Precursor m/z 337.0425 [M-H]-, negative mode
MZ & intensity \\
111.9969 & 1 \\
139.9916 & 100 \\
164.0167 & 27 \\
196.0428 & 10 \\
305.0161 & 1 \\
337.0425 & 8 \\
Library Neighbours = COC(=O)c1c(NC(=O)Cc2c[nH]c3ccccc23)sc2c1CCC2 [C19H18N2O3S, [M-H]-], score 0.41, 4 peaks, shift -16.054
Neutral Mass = 338.0507
Formula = C13H14N4O3S2
Smiles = COC(=O)c1c(NC(=O)CSc2ncn[nH]2)sc2c1CCC2
Instrument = Orbitrap ID-X
Collision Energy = NCE 20
